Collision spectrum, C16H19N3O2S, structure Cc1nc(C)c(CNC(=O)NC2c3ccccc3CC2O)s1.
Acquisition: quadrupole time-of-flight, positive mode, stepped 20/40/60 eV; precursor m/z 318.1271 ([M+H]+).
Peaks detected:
```
[169.0439,100] C7H9N2OS+
[318.1272,34] C16H20N3O2S+
[127.0458,25] C6H9NS+
[114.0381,19] C5H8NS+
[126.0381,17] C6H8NS+
[133.0656,13] C9H9O+
[186.0702,5] C7H12N3OS+
[85.0118,2]
[105.0710,2] C8H9+
[150.0919,2] C9H12NO+
```
